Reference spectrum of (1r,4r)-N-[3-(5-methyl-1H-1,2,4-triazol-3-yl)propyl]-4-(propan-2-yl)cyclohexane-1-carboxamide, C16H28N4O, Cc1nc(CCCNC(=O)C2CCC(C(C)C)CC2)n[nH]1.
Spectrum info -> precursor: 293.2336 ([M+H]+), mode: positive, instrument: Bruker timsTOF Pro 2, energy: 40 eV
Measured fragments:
(124.087, 100.0)[C6H10N3+] (69.071, 11.8)[C5H9+] (83.086, 11.2)[C6H11+] (141.114, 6.2)[C6H13N4+] (96.056, 4.4)[C4H6N3+]
Collision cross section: 181.7
